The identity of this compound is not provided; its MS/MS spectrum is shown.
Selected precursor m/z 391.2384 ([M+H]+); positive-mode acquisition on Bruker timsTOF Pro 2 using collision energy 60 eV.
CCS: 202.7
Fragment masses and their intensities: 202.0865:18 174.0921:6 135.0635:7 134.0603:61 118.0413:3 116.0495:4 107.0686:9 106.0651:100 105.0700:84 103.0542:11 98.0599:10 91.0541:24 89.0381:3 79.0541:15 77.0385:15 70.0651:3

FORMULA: C25H30N2O2
GROUPS: amide, lactam, benzene ring
SMILES: CC(c1ccccc1)N(C(=O)c1ccc(CN2CCCC2=O)cc1)C1CCCC1
